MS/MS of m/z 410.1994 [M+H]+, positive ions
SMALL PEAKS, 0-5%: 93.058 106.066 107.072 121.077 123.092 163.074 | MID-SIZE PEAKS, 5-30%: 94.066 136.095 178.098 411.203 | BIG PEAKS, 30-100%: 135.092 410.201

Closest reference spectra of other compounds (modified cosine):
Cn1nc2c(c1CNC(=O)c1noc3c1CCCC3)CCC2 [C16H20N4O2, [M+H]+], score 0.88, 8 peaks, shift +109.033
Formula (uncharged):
C22H24FN5O2
Elemental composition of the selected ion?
C22H25FN5O2+
Assigned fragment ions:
121.077 C7H9N2+, 94.066 C6H8N+
Translate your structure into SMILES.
CN(C)c1ccc(CNC(=O)C2CCOC2c2cnn(-c3ccccc3F)c2)cn1
Which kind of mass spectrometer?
Bruker timsTOF Pro 2
Collision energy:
stepped 20/40/60 eV
Collision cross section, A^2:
191.4
